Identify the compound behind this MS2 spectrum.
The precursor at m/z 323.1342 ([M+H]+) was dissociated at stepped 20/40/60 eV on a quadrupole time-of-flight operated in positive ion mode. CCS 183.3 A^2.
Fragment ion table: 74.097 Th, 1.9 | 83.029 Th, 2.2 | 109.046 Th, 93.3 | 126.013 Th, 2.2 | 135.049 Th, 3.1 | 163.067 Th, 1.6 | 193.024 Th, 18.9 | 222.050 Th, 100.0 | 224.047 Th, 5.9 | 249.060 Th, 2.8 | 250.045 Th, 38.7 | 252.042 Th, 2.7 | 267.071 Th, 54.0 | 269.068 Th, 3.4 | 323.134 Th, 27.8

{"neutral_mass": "322.1264", "fragments": "267.071 C11H12FN4OS+; 250.045 C11H9FN3OS+; 222.050 C10H9FN3S+; 193.024 C9H6FN2S+; 109.046 C7H6F+", "diagnostic_ions": "109.046 = fluorobenzyl", "formula": "C15H19FN4OS", "rdbe": "8", "smiles": "CC(C)(C)NC(=O)CNc1nnc(Cc2ccc(F)cc2)s1"}
